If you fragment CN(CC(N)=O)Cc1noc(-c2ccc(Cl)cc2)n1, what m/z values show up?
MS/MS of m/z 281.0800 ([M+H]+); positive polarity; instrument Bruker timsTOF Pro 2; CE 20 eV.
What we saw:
73.0761	52
101.0714	999
112.1124	50
138.9951	53
236.0593	278
